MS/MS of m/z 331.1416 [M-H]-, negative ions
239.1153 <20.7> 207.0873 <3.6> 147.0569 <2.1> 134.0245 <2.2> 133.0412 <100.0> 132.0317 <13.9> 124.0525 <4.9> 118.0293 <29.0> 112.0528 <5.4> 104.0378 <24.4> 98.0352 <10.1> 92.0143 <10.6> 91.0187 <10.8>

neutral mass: 332.1485
formula: C16H20N4O4
smiles: O(C)C(=O)N1CCC(NCc2nc(-c3cccc(O)c3)no2)CC1
instrument: Bruker timsTOF Pro 2
collision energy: 60 eV
ccs: 193.1
